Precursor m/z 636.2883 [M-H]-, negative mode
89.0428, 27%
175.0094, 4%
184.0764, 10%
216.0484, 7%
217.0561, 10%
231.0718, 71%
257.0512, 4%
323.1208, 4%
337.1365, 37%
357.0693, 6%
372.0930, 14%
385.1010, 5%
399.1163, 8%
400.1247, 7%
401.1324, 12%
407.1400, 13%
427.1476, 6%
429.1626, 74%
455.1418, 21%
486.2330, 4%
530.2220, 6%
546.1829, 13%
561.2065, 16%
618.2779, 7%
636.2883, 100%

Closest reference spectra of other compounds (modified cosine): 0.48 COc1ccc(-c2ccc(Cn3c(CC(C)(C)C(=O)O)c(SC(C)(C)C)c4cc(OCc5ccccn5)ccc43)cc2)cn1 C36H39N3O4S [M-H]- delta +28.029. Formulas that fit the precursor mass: C36H42F3N3O2S (+0.9 ppm), C26H49ClF4N5O2PS (-2.1 ppm), C25H42ClF6N7O3 (+2.2 ppm), C38H43N3O4S (-2.9 ppm); 266 CHNOPSFCl formulas within 5 ppm. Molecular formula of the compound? C38H43N3O4S. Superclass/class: Organoheterocyclic compounds > Pyridines and derivatives > Phenylpyridines. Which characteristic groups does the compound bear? carboxylic acid; thioether; benzene ring; pyridine; indole. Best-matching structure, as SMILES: CCOc1ccc(-c2ccc(Cn3c(CC(C)(C)C(=O)O)c(SC(C)(C)C)c4cc(OCc5ccc(C)cn5)ccc43)cc2)cn1. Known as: Fiboflapon. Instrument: Orbitrap ID-X, MSn scans merged into one pseudo-MS2. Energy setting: stepped or merged NCE 20/30/40/60.
